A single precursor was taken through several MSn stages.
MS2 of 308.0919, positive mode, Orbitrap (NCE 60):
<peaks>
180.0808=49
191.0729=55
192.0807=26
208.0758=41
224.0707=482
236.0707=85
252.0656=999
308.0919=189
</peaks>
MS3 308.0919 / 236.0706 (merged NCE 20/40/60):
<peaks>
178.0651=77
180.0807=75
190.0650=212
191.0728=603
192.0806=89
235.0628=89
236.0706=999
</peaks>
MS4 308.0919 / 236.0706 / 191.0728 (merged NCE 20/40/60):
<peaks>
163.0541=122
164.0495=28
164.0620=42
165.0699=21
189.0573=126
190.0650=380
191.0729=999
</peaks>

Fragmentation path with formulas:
C18H14NO4+, minus C3H4O2 gives C15H10NO2+, minus CHO2 gives C14H9N+
Which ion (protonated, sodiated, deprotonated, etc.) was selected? [M+H]+
Elemental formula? C18H13NO4
Identify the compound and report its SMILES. O=C(O)c1cc(-c2ccc3c(c2)OCCO3)nc2ccccc12
Chemical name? 2-(2,3-dihydro-1,4-benzodioxin-6-yl)quinoline-4-carboxylic acid
